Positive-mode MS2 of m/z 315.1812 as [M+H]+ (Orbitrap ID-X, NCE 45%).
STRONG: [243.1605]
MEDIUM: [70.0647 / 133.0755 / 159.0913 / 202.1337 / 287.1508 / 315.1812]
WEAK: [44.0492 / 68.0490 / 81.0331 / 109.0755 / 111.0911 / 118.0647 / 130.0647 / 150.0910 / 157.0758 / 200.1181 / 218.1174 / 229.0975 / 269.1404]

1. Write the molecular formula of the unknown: C17H22N4O2
2. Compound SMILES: CCOC(=O)N1CCN(c2cc(C)nn2-c2ccccc2)CC1
3. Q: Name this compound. Ethyl 4-(3-methyl-1-phenyl-1H-pyrazol-5-yl)piperazine-1-carboxylate
